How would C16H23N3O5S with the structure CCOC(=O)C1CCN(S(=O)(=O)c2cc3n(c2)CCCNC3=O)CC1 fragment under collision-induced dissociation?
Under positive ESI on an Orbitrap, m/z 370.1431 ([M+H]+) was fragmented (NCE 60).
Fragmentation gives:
56.0495 | 4; 80.0494 | 2; 82.0650 | 13; 84.0807 | 3; 94.0650 | 4; 105.0446 | 2; 106.0650 | 4; 121.0396 | 3; 121.0759 | 3; 137.0345 | 6; 149.0709 | 10; 164.0376 | 6; 165.0658 | 100; 167.0816 | 4; 213.0329 | 60
